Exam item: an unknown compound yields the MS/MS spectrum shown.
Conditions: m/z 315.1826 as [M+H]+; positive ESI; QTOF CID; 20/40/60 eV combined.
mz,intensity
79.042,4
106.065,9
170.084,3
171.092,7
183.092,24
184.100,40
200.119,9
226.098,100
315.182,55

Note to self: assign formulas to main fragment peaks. 226.098 C13H12N3O+; 200.119 C12H14N3+; 184.100 C12H12N2+; 183.092 C12H11N2+; 106.065 C7H8N+
What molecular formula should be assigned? C17H22N4O2
How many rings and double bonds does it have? 9
Substructure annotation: alcohol; aniline nitrogen; urea; benzene ring; pyridine
Proposed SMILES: CC(CCO)NC(=O)NCc1ccc(Nc2ccncc2)cc1
